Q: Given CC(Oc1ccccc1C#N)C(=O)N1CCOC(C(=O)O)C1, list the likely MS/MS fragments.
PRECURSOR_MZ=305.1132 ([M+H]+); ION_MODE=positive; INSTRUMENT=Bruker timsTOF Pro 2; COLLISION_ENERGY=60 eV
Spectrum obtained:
mz,intensity
77.039,15
86.061,63
91.055,64
92.050,15
102.035,68
112.076,25
120.045,100
146.061,62
